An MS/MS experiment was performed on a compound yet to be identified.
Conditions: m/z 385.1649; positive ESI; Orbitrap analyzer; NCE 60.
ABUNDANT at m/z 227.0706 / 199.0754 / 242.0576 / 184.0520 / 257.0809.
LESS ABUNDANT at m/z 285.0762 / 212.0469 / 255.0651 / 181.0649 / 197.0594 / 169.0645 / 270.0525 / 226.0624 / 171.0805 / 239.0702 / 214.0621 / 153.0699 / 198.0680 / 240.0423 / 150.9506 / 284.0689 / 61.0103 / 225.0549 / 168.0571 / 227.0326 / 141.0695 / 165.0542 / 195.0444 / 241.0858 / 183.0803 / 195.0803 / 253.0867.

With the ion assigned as [M+H]+, the free molecule has mass 385.1649 - 1.0073 = 384.1576.
Candidates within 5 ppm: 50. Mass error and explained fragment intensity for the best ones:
C22H24O6 +0.9 ppm, 96%
C20H26F2O3S +1.4 ppm, 66%
C12H22F2N6O6 +1.9 ppm, 64%
C14H27F2N4O2PS +4.1 ppm, 59%
With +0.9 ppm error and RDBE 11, C22H24O6 fits the fragments better than the alternatives.
Fragment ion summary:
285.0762 C16H13O5+, loss of C6H12O
270.0525 C15H10O5+, loss of C7H15O
257.0809 C15H13O4+, loss of C7H12O2
255.0651 C15H11O4+, loss of C7H14O2
242.0576 C14H10O4+, loss of C8H15O2
227.0706 C14H11O3+, loss of C8H14O3
199.0754 C13H11O2+, loss of C9H14O4
184.0520 C12H8O2+, loss of C10H17O4
169.0645 C12H9O+, loss of C10H16O5
Which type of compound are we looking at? Tannins / Hydrolyzable tannins
We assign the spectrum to Schizandrin C, formula C22H24O6, SMILES COc1c2c(cc3c1-c1c(cc4c(c1OC)OCO4)CC(C)C(C)C3)OCO2.
Stereoisomers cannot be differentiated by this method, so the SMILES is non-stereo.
